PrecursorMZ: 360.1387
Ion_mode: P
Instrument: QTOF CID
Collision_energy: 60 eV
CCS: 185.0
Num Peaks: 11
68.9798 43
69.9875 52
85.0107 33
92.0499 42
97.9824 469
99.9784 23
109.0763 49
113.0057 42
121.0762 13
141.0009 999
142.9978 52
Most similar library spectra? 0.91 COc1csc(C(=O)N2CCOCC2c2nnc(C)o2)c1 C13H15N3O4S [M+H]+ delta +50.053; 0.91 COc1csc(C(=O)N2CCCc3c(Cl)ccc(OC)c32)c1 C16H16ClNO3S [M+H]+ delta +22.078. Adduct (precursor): [M+H]+. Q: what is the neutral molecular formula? C18H21N3O3S. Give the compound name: 1-(4-methoxythiophene-2-carbonyl)-N-(5-methylpyridin-2-yl)piperidine-3-carboxamide. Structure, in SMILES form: COc1csc(C(=O)N2CCCC(C(=O)Nc3ccc(C)cn3)C2)c1.
